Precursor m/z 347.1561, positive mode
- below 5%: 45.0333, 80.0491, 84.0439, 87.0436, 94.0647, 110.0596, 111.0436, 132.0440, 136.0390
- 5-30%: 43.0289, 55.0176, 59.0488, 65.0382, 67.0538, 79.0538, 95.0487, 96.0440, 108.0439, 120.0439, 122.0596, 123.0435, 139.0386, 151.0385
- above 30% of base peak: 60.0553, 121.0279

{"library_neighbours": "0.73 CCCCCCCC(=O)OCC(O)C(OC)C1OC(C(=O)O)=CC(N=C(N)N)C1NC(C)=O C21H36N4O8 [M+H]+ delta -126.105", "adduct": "[M+H]+", "neutral_mass": "346.1488", "candidate_formulas": "C13H22N4O7 (-0.1 ppm), C14H29ClFO4P (+3.5 ppm), C14H23F5N2S (-4.0 ppm), C16H21F3N2O3 (-4.6 ppm); 34 CHNOPSFCl formulas within 5 ppm", "formula": "C13H22N4O7", "class": "Organic acids and derivatives > Carboxylic acids and derivatives > Carboxylic acid derivatives", "smiles": "N(C(C)=O)C1C(N=C(N)N)C=C(C(=O)O)OC1C(OC)C(O)CO", "name": "Laninamivir", "instrument": "Orbitrap ID-X", "collision_energy": "60% (normalized)"}
